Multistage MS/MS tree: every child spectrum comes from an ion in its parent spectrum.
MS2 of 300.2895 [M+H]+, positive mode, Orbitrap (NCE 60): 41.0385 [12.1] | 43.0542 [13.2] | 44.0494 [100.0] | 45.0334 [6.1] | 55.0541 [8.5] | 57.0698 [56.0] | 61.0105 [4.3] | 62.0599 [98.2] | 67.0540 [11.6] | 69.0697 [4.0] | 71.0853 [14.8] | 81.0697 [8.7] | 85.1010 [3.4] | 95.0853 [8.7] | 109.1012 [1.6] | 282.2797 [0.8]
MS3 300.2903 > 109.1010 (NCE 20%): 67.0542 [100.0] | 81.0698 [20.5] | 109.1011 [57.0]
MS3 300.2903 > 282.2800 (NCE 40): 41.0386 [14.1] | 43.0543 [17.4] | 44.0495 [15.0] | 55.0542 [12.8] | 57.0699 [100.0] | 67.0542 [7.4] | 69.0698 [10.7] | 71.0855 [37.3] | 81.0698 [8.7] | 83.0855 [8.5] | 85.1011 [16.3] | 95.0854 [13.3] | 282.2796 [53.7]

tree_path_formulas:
C18H38NO2+ -(C10H25NO2)-> C8H13+
C18H38NO2+ -(H2O)-> C18H36NO+
Formula	C18H37NO2
Smiles	CCCCCCCCCCCCCCCC(=O)NCCO
Name	Palmitoylethanolamide
Reported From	Caenorhabditis elegans
